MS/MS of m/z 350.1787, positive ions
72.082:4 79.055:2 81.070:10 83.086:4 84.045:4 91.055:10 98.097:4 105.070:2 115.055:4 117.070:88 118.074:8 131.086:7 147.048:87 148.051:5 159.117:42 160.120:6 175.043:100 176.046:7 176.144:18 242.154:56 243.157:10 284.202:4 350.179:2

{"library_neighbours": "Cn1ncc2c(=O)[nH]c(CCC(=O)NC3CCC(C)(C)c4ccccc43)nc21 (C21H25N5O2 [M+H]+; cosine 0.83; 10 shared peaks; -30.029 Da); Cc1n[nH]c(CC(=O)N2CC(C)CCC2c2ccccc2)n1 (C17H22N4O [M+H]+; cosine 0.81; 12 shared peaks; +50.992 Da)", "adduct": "[M+H]+", "formula": "C19H27NO3S", "diagnostic_ions": "91.055 = benzyl/tropylium", "smiles": "CC1(C)CC(c2ccccc2)N(C(=O)CC2CCCS(=O)(=O)C2)C1", "instrument": "Bruker timsTOF Pro 2", "collision_energy": "40 eV", "ccs": "180.9"}
